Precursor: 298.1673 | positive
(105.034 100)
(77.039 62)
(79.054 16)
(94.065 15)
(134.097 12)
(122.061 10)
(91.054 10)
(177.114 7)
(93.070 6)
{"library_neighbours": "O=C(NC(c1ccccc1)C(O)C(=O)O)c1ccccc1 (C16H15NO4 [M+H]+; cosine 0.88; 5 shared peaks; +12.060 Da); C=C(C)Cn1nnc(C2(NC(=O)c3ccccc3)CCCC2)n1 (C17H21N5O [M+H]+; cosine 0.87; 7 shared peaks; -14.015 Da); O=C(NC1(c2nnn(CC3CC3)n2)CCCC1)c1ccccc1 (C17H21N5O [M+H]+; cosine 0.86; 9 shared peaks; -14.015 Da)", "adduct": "[M+H]+", "neutral_mass": "297.1590", "formula": "C16H19N5O", "fragments": "134.097 C9H12N+; 105.034 C7H5O+; 94.065 C6H8N+; 79.054 C6H7+; 77.039 C6H5+", "smiles": "C=CCn1nnc(C2(NC(=O)c3ccccc3)CCCC2)n1", "instrument": "Bruker timsTOF Pro 2", "collision_energy": "40 eV", "ccs": "170.9"}
